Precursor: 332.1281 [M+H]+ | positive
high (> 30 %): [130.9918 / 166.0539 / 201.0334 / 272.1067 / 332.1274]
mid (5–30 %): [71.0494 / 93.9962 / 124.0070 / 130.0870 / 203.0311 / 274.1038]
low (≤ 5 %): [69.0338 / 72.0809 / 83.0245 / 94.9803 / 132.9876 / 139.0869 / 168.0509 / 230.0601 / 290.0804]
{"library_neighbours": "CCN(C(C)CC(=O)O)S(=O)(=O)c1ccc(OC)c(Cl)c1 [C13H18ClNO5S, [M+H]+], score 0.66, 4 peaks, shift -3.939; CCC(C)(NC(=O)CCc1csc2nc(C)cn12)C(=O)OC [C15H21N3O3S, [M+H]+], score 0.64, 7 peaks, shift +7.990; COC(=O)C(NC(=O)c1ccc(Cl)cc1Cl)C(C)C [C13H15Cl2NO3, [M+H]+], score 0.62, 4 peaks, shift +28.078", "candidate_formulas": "C12H19FN5O3P (-0.4 ppm), C13H21N3O5S (+1.9 ppm), C10H19F2N3O7 (+5.2 ppm), C15H19F2NO5 (-7.0 ppm), C10H17N7O6 (-9.7 ppm); 60 CHNOPSFCl formulas within 10 ppm", "formula": "C13H21N3O5S", "fragments": "272.1067 C11H18N3O3S+, 201.0334 C7H9N2O3S+, 166.0539 C5H12NO3S+", "smiles": "CCCN(CC(=O)OC)S(=O)(=O)c1cnn(C2CCOC2)c1", "instrument": "Bruker timsTOF Pro 2", "collision_energy": "20/40/60 eV combined", "ccs": "175.5"}
